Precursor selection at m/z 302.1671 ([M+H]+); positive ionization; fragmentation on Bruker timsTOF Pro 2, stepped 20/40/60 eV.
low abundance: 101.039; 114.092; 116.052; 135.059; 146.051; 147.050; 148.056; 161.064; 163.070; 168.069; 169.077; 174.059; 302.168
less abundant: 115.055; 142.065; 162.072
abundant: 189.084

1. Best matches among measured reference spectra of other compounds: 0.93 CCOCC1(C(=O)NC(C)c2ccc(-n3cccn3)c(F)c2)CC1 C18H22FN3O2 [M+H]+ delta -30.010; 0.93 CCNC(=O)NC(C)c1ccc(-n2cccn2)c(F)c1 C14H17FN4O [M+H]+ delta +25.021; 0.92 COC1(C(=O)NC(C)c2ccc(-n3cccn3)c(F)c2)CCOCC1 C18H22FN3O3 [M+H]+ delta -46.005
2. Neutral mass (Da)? 301.1590
3. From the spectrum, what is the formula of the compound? C17H20FN3O
4. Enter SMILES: CC(NC(=O)C1(C)CCC1)c1ccc(-n2cccn2)c(F)c1
